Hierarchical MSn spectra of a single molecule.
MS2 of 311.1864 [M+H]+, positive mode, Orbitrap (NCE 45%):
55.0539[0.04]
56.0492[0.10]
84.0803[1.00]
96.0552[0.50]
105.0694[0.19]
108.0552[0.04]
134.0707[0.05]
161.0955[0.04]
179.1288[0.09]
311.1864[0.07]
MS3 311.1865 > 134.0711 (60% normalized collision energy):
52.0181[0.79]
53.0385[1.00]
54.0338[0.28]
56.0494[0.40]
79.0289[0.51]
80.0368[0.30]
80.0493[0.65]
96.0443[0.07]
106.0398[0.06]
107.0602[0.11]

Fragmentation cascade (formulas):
C18H23N4O+ -(C11H15NO)-> C7H8N3+
What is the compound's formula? C18H22N4O
In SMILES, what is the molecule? C(=O)(CCc1ccccc1)N1CCC(Nc2ccncn2)CC1
